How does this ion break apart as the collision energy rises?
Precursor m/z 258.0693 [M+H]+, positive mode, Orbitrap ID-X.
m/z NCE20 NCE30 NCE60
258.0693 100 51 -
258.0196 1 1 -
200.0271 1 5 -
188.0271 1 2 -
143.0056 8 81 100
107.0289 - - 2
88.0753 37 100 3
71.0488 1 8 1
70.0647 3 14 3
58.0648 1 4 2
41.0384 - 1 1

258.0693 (C12H14ClFNO2+) is most intense at low collision energy but is overtaken by 143.0056 (C7H5ClF+) at high collision energy.
FRAGMENTS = 143.0056 C7H5ClF+, 88.0753 C4H10NO+, 70.0647 C4H8N+
FORMULA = C12H13ClFNO2
SMILES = O=C(Cc1c(F)cccc1Cl)N1CC(CO)C1
